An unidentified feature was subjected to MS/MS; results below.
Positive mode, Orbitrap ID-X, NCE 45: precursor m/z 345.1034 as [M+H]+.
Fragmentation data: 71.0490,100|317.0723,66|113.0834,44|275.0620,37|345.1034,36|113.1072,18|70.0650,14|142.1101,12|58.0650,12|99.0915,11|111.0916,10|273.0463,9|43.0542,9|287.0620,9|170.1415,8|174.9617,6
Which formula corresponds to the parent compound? C15H21ClN2O3S. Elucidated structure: O=S(=O)(c1cccc(Cl)c1)N1CCCN(C2CCOC2)CC1.
